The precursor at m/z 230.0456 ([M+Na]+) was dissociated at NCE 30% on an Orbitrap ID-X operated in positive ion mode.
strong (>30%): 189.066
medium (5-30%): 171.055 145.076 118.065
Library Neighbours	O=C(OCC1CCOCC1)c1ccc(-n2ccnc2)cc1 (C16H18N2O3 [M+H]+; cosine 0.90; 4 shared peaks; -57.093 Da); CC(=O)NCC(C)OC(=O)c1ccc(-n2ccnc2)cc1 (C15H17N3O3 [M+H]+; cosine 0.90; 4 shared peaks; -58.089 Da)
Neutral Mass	207.0565
Formula	C7H13NO4S
Groups	carboxylic acid; sulfonamide; piperidine
Smiles	CS(=O)(=O)N1CCCCC1C(=O)O
